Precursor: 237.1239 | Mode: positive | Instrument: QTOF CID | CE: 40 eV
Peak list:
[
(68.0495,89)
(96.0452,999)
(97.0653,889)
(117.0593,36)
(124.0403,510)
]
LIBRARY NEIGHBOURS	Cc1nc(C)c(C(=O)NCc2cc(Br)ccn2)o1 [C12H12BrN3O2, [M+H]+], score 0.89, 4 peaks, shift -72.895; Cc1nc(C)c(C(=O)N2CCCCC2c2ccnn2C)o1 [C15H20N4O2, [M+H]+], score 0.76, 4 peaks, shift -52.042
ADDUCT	[M+H-CH3OH]+
FORMULA	C13H20N2O4
PRECURSOR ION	C12H17N2O3+
FRAGMENTS	124.0403 C6H6NO2+, 97.0653 C6H9O+, 96.0452 C5H6NO+, 68.0495 C4H6N+
SMILES	CCC(C)(CC(=O)OC)NC(=O)c1oc(C)nc1C
NAME	methyl 3-[(2,4-dimethyl-1,3-oxazol-5-yl)formamido]-3-methylpentanoate
